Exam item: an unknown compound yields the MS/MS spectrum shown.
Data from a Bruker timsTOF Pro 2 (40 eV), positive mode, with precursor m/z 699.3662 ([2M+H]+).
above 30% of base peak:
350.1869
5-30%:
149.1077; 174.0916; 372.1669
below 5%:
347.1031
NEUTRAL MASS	349.1790
PRECURSOR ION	C42H47N6O4+
FRAGMENTS	350.1869 C21H24N3O2+; 174.0916 C11H12NO+; 149.1077 C9H13N2+
FORMULA	C21H23N3O2
RDBE	12
GROUPS	amide; benzene ring; pyridine; indole
SMILES	c1cncc(CN(C(=O)Cc2c[nH]c3cccc(OCC)c23)C2CC2)c1
